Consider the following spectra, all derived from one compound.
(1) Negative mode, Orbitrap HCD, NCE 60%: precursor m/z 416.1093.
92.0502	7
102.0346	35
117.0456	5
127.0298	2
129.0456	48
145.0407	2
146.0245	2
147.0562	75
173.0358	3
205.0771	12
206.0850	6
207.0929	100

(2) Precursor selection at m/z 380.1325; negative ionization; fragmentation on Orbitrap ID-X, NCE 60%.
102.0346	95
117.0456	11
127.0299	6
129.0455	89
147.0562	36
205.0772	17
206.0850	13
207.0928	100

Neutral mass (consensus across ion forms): 381.1399 from 416.1093 as [M+Cl]-, 381.1398 from 380.1325 as [M-H]-
Formula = C20H17F2N5O
Fragments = from the [M+Cl]- precursor, 207.0929 C14H11N2-; 205.0771 C14H9N2-; 129.0456 C8H5N2-; 117.0456 C7H5N2-; 102.0346 C7H4N-
Smiles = Cn1ncc(NC(=O)C(c2ccccc2)n2cnc3ccccc32)c1C(F)F
